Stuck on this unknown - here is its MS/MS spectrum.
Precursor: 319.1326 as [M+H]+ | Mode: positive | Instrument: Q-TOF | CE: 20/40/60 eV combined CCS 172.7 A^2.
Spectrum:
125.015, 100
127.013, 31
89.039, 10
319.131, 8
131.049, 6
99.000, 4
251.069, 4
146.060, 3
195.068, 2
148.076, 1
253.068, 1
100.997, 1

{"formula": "C16H19ClN4O", "smiles": "Cc1n[nH]nc1C(=O)N(Cc1ccccc1Cl)C1CCCC1"}
